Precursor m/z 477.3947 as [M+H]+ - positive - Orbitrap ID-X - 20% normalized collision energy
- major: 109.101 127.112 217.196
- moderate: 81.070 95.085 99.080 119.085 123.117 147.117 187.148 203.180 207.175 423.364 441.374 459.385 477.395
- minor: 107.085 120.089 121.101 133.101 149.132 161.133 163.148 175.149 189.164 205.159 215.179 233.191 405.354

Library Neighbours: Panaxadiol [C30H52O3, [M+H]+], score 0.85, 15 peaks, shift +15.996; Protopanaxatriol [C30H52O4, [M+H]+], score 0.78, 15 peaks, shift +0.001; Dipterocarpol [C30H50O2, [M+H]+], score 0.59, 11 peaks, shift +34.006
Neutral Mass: 476.3866
Formula: C30H52O4
Precursor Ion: C30H53O4+
Fragments: 423.364 C30H47O+, 217.196 C16H25+, 203.180 C15H23+, 127.112 C8H15O+, 123.117 C9H15+, 109.101 C8H13+, 99.080 C6H11O+, 95.085 C7H11+
Class: Lipids and lipid-like molecules > Prenol lipids > Terpene glycosides
Np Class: Terpenoids / Triterpenoids / Dammarane and Protostane triterpenoids
Smiles: CC1(C)CCCC(C)(C2CCC3(C)C2C(O)CC2C4(C)CCC(O)C(C)(C)C4C(O)CC23C)O1
Name: Panaxatriol
